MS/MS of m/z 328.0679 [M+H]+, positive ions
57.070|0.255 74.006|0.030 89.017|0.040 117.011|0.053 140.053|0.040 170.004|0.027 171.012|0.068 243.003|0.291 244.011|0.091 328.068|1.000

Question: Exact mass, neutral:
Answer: 327.0608
Question: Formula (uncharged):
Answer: C14H15ClFN3OS
Question: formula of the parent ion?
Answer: C14H16ClFN3OS+
Question: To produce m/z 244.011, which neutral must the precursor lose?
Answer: C5H8O
Question: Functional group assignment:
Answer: ketone; aniline nitrogen; benzene ring; thiazole; aryl fluoride; aryl chloride
Question: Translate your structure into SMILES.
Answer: CC(C)(C)C(=O)c1sc(Nc2ccc(F)c(Cl)c2)nc1N
Question: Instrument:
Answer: Orbitrap ID-X
Question: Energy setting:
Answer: stepped or merged NCE 20/45/60
